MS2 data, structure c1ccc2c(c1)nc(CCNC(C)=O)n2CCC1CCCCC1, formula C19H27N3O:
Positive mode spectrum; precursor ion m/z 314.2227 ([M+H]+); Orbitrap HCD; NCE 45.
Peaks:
69.069,61;
145.076,164;
159.091,42;
243.185,28;
255.186,1000;
272.212,76;
314.223,77
